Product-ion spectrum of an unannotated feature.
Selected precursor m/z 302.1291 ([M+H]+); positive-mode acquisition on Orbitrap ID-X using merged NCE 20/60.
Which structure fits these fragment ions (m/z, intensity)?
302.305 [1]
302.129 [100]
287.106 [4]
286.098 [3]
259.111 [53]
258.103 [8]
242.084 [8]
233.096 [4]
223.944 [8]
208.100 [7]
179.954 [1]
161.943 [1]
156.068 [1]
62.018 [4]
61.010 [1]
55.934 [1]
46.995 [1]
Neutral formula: C19H15N3O. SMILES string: COc1cccc(-c2cc(-c3ccccc3)nc(N)c2C#N)c1.
